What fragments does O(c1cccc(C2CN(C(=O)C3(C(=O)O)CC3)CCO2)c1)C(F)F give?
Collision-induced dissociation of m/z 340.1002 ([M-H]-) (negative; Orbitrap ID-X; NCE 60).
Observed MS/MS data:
+++ over 30%:
85.0289,246.1126
++ 5 to 30%:
117.0340,135.0444,137.0401,165.0349,185.0411
+ up to 5%:
119.0296,121.0289,145.0287,147.0244
